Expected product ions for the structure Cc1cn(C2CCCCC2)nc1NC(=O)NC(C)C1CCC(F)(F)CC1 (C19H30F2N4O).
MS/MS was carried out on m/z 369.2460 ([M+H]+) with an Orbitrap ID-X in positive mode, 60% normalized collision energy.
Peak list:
strong (>30%): 124.050
medium (5-30%): 98.071 141.077 85.044 127.091 107.085
weak (<5%): 79.054 55.054 144.118 81.044 96.055
